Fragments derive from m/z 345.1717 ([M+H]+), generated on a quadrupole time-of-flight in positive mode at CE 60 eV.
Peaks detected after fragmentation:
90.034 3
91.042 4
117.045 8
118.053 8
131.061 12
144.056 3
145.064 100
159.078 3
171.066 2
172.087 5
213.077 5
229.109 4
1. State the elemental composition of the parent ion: C21H21N4O+
2. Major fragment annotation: 213.077 C11H9N4O+; 145.064 C10H9O+; 91.042 C6H5N+
3. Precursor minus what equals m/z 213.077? C10H12
4. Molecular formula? C21H20N4O
5. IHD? 14
6. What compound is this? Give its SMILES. O=C(c1ccc(-n2cncn2)cc1)N(C1CC1)C1CCc2ccccc21
7. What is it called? N-cyclopropyl-N-(2,3-dihydro-1H-inden-1-yl)-4-(1H-1,2,4-triazol-1-yl)benzamide
